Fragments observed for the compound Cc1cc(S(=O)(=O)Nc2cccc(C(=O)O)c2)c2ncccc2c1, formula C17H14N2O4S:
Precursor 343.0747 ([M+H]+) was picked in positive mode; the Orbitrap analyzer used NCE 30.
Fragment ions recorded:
120.0444 [80] <C7H6NO+>
137.0472 [35] <C7H7NO2+>
142.0652 [93] <C10H8N+>
143.0730 [11] <C10H9N+>
160.0758 [42]
206.0273 [100] <C10H8NO2S+>
224.0381 [27]
261.1024 [7]
277.0980 [3]
325.0646 [11] <C17H13N2O3S+>
343.0749 [16] <C17H15N2O4S+>
